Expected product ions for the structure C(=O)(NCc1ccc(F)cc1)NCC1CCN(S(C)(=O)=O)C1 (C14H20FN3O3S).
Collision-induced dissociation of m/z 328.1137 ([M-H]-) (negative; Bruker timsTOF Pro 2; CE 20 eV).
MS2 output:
# Peak m/z	Intensity
93.997	40
122.042	30
150.038	33
175.055	118
177.070	932
203.051	47
250.134	110
285.112	35
328.113	1000
